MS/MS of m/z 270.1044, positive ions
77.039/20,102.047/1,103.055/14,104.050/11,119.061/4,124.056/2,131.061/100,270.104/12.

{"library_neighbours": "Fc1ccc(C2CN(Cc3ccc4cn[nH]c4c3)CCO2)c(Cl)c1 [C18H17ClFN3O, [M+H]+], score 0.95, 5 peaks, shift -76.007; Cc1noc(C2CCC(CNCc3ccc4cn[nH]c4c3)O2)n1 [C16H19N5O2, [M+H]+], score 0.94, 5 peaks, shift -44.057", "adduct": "[M+H]+", "candidate_formulas": "C15H12FN3O (+2.5 ppm), C8H20N3O3PS (+3.1 ppm), C7H16FN5O3S (+5.0 ppm), C9H14F3N3O3 (-6.0 ppm); 21 CHNOPSFCl formulas within 10 ppm", "formula": "C15H12FN3O", "fragments": "131.061 C8H7N2+; 119.061 C7H7N2+", "smiles": "O=C(Cn1ncc2ccccc21)Nc1ccc(F)cc1", "instrument": "Bruker timsTOF Pro 2", "collision_energy": "20/40/60 eV combined", "ccs": "161.5"}
